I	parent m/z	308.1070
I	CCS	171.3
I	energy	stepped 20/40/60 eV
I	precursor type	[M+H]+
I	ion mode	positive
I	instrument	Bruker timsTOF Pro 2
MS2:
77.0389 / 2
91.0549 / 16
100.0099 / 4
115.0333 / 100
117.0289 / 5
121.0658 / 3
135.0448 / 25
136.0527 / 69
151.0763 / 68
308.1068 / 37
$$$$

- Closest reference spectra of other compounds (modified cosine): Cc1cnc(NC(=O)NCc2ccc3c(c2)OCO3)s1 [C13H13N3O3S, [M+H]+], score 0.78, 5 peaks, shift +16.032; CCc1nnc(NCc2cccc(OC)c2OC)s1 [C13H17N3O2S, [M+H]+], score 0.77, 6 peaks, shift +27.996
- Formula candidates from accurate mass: C14H17N3O3S (+2.2 ppm), C9H12F3N7O2 (-2.4 ppm), C8H18N7O2PS (+5.5 ppm), C13H20Cl2FN3 (-6.9 ppm), C14H14FN3O4 (+9.4 ppm); 45 CHNOPSFCl formulas within 10 ppm
- Composition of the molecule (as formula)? C14H17N3O3S
- Precursor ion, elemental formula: C14H18N3O3S+
- Mass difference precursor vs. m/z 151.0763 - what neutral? C5H7N3OS
- Common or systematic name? N-[(2,3-dimethoxyphenyl)methyl]-4-ethyl-1,2,3-thiadiazole-5-carboxamide
- Annotated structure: CCc1nnsc1C(=O)NCc1cccc(OC)c1OC
